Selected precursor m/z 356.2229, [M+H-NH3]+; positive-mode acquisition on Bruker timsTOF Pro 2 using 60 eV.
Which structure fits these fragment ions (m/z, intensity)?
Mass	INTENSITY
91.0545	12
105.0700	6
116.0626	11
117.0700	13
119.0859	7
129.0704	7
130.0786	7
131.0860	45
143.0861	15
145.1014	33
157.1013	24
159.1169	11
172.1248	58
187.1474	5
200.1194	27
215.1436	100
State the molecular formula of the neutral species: C22H32N2O3
SMILES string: CC1(C)CCC(C)(C)c2cc(C(=O)NCC3(C(N)=O)CCOCC3)ccc21
